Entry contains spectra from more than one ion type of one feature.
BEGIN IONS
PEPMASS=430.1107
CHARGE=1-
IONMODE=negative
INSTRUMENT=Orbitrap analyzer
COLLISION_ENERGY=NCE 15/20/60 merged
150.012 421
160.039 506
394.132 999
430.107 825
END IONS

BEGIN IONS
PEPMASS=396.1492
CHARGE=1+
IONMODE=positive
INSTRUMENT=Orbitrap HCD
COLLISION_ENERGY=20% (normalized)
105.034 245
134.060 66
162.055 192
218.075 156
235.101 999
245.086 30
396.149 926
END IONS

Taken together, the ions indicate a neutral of 395.1413 from 430.1107 as [M+Cl]-, 395.1419 from 396.1492 as [M+H]+.
Anyone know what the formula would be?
C20H21N5O2S
For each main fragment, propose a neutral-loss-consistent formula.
from the [M+H]+ precursor, 235.101 C11H15N4S+, 218.075 C11H12N3S+, 162.055 C9H8NO2+, 134.060 C8H8NO+, 105.034 C7H5O+
Connectivity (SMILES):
O=C(CNC(=O)c1ccccc1)NC1CCN(c2nc3cccnc3s2)CC1
